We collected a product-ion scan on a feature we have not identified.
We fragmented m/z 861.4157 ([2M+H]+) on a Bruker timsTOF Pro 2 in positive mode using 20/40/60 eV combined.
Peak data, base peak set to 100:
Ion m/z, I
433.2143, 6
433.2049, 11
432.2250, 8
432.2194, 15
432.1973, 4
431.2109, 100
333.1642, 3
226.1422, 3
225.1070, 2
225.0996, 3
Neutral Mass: 430.2039
Formula: C22H30N4O3S
Smiles: c1(N(C)C)ccc(-c2cncc(C(=O)N3CCC(N(C)S(=O)(=O)CC)CC3)c2)cc1
Name: N-(1-{5-[4-(dimethylamino)phenyl]pyridine-3-carbonyl}piperidin-4-yl)-N-methylethane-1-sulfonamide
